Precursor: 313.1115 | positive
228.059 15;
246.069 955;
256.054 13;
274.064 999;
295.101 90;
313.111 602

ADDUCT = [M+H]+
FORMULA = C16H16N4OS
NAME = N-CYCLOPROPYL-7-ETHYL-2-(THIOPHEN-3-YL)PYRAZOLO[1,5-A]PYRIMIDINE-5-CARBOXAMIDE
SMILES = CCc1cc(C(=O)NC2CC2)nc2cc(-c3ccsc3)nn12
INSTRUMENT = Orbitrap ID-X
COLLISION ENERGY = 20% (normalized)
